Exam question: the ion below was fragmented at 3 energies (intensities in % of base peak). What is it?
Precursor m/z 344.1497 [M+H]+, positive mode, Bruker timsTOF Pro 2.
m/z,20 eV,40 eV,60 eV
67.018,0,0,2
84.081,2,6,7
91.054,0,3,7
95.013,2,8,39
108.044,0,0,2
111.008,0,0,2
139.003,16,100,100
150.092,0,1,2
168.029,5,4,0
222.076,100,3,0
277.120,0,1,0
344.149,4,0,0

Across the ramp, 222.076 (C11H12NO4+) is the base peak at the low end and 139.003 (C6H3O4+) at the high end.
{"formula": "C19H21NO5", "smiles": "Cc1cccc(C)c1OC1CCN(C(=O)c2ccc(C(=O)O)o2)CC1", "name": "5-[4-(2,6-dimethylphenoxy)piperidine-1-carbonyl]furan-2-carboxylic acid"}
